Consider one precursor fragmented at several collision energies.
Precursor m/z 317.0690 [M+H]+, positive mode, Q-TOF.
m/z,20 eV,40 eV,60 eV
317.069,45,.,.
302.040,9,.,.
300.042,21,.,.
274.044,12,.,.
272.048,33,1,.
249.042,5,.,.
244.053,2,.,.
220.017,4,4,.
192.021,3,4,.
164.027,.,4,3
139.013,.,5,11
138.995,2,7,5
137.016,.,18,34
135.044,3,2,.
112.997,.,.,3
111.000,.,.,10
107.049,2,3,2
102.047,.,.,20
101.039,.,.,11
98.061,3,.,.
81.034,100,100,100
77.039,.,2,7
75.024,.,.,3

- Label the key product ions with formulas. 300.042 C16H11ClNO3+, 81.034 C5H5O+
- Composition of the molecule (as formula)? C16H13ClN2O3
- Tentative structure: O=C(Cc1coc(-c2ccc(Cl)cc2)n1)NCc1ccoc1
- Molecule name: 2-[2-(4-chlorophenyl)-1,3-oxazol-4-yl]-N-[(furan-3-yl)methyl]acetamide
